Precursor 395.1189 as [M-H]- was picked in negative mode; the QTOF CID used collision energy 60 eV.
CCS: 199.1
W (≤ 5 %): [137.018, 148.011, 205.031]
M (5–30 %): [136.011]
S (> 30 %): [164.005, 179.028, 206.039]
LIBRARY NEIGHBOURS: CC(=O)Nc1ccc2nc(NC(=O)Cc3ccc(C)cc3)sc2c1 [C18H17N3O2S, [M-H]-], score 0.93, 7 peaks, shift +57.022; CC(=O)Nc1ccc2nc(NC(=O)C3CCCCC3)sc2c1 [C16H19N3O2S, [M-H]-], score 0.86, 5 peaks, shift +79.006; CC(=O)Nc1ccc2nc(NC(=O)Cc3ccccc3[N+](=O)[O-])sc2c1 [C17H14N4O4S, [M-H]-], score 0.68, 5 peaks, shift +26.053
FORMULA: C20H20N4O3S
FRAGMENTS: 206.039 C9H8N3OS-, 179.028 C8H7N2OS-, 148.011 C7H4N2S-
GROUPS: amide, benzene ring, thiazole
SMILES: CC(=O)Nc1ccc2nc(NC(=O)CCNC(=O)Cc3ccccc3)sc2c1
